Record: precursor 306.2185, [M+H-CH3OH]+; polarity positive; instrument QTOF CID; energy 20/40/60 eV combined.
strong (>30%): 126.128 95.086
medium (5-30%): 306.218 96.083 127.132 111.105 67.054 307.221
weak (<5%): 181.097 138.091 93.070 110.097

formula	C18H31N3O3
groups	methoxy; urea
smiles	COC1(C)CC(N(C)C(=O)NC(C)Cc2c(C)noc2C)C1(C)C
name	1-[1-(3,5-dimethyl-1,2-oxazol-4-yl)propan-2-yl]-3-(3-methoxy-2,2,3-trimethylcyclobutyl)-3-methylurea
